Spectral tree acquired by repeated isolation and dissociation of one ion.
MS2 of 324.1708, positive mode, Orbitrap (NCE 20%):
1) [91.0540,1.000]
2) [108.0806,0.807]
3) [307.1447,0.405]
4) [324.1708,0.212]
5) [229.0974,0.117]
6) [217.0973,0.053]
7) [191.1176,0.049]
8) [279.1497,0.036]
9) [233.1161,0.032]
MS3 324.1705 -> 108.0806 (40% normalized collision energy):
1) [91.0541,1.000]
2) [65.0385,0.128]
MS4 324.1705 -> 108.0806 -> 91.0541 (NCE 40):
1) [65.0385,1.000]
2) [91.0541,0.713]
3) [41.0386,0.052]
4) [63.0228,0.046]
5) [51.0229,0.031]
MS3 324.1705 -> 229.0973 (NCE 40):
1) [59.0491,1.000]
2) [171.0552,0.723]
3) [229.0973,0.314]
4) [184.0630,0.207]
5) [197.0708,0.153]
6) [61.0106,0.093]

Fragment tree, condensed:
C19H22N3O2+ -(C12H12N2O2)-> C7H10N+ -(H3N)-> C7H7+
C19H22N3O2+ -(C6H9N)-> C13H13N2O2+
Adduct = [M+H]+
Formula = C19H21N3O2
Smiles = COCCn1ccc2c(NC(=O)NCc3ccccc3)cccc21
